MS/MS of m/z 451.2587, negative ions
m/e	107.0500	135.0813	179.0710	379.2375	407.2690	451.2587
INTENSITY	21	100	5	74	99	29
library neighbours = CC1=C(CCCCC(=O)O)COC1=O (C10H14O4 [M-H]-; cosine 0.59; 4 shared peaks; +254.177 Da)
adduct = [M-H]-
neutral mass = 452.2675
formula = C27H36N2O4
precursor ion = C27H35N2O4-
fragments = 407.2690 C26H35N2O2-, 379.2375 C24H31N2O2-, 135.0813 C9H11O-
np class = Terpenoids; Diterpenoids
smiles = CCOc1cc(CC(=O)NC(CC(C)C)c2ccccc2N2CCCCC2)ccc1C(=O)O
name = Repaglinide
reported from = Salvia regla
instrument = Orbitrap ID-X
collision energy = NCE 20%
